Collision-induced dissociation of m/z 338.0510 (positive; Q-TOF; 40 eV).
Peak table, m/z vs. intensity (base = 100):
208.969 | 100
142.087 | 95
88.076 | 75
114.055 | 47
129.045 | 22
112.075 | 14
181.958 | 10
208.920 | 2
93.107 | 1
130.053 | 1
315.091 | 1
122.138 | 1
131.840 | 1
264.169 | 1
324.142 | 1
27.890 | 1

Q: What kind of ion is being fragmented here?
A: [M+H]+
Q: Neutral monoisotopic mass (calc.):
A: 337.0426
Q: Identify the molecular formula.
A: C14H16BrN3O2
Q: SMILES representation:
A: N#Cc1c(Br)cccc1NCCC(=O)N1CCOCC1
